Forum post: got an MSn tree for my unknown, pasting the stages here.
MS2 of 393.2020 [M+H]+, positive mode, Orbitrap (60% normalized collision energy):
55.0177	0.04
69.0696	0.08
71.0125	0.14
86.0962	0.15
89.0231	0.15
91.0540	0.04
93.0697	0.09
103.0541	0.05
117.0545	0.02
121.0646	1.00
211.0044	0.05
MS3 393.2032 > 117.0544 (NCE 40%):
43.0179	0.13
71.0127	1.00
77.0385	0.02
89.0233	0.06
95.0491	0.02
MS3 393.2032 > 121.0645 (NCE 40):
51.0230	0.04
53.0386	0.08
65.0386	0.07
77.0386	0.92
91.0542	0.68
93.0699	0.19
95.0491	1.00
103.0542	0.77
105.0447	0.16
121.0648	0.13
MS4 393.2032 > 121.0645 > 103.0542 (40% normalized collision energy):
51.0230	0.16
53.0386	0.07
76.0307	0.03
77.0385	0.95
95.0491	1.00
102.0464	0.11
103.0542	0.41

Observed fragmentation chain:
C20H29N2O6+ -(C15H20N2O3)-> C5H9O3+
C20H29N2O6+ -(C12H20N2O5)-> C8H9O+ -(H2O)-> C8H7+
Q: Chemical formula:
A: C20H28N2O6
Q: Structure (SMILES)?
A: CCOC(=O)C1OC1C(=O)NC(CC(C)C)C(=O)NCCc1ccc(O)cc1
Q: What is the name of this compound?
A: JPM-OEt
